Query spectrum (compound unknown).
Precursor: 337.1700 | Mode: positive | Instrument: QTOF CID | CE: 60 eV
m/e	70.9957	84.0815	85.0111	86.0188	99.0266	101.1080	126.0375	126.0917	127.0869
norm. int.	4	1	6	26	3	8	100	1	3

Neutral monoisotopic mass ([M+H]+): 337.1700 - 1.0073 = 336.1627 Da
Accurate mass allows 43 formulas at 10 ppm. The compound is C16H24N4O2S (+2.2 ppm, 7 rings plus double bonds).
Peak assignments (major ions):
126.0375 C6H8NS+, loss of C10H17N3O2
101.1080 C5H13N2+, loss of C11H12N2O2S
Bond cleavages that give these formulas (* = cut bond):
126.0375 *Cc1nc(C)c(C)s1
101.1080 *N1CCCN(*)CC1
Compound: 4-cyclopropanecarbonyl-N-[(4,5-dimethyl-1,3-thiazol-2-yl)methyl]-1,4-diazepane-1-carboxamide. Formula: C16H24N4O2S. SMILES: Cc1nc(CNC(=O)N2CCCN(C(=O)C3CC3)CC2)sc1C.
